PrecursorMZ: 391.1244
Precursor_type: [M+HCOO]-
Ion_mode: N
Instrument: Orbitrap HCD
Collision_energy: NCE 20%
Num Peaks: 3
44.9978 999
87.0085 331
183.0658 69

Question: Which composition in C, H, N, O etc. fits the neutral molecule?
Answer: C15H22O9
Question: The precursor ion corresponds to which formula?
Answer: C16H23O11-
Question: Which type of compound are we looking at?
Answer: Organic oxygen compounds > Organooxygen compounds > Carbohydrates and carbohydrate conjugates
Question: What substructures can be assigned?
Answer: phenol, alcohol, methoxy, glycoside, benzene ring
Question: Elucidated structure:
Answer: COc1cc(COC2OC(CO)C(O)C(O)C2O)cc(OC)c1O
